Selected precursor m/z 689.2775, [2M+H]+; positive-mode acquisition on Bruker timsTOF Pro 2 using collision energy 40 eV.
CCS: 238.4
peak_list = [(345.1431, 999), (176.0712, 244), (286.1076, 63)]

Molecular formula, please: C16H19F3N2O3
Formula, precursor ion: C32H39F6N4O6+
What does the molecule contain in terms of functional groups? amide, alcohol, benzene ring, piperidine, trifluoromethyl
SMILES: CC(=O)NCc1ccc(C(=O)N2CCCC(O)(C(F)(F)F)C2)cc1
